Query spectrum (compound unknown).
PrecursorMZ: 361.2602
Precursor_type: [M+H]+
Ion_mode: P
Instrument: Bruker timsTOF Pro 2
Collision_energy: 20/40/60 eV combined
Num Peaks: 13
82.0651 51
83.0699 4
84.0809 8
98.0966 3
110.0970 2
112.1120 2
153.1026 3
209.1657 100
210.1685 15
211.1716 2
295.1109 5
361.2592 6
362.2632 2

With [M+H]+ as the ion type, we get M = 361.2602 - 1.0073 = 360.2529.
Formula: C20H32N4O2, +1.1 ppm, RDBE 7 (one of 17 candidates at 10 ppm).
The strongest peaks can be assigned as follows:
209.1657 C12H21N2O+, loss of C8H12N2O
84.0809 C5H10N+, loss of C15H23N3O2; tetrahydropyridinium (piperidine type)
82.0651 C5H8N+, loss of C15H25N3O2
Identified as CC1CCCN(C(=O)CN2CCC(Oc3ccnc(CN(C)C)c3)C2)C1 (molecular formula C20H32N4O2).
